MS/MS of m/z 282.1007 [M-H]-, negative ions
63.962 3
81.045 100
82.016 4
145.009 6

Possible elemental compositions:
C8H15F2N5O4 (-4.4 ppm), C14H21NOS2 (+5.4 ppm), C11H17N5O2S (-8.2 ppm), C13H17NO6 (+8.4 ppm); 23 CHNOPSFCl formulas within 10 ppm
Based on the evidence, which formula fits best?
C11H17N5O2S
Major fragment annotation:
145.009 C4H5N2O2S-; 81.045 C4H5N2-; 63.962 O2S-
SMILES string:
CCn1nc(C)c(NS(=O)(=O)c2ccnn2C)c1C
Instrument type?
Bruker timsTOF Pro 2
Which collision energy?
60 eV
Collision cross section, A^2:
171.4
